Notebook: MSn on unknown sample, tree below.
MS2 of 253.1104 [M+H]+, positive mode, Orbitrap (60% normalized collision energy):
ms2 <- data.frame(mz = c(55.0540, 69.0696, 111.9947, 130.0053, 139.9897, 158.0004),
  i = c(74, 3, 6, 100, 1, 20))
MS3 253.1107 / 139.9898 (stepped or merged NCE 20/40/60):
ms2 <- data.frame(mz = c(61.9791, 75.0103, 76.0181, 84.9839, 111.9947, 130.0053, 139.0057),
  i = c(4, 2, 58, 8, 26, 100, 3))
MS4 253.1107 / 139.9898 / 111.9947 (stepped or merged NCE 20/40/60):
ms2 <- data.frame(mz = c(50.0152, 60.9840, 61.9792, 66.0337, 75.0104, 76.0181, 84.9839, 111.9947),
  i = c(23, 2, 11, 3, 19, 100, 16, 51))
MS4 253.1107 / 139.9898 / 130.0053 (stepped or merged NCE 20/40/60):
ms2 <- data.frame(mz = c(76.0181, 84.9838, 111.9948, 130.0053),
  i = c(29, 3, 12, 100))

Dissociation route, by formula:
C13H18ClN2O+, minus C7H15N gives C6H3ClNO+, minus CO gives C5H3ClN+
formula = C13H17ClN2O
smiles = CC(NC(=O)c1ncccc1Cl)C1CCCC1
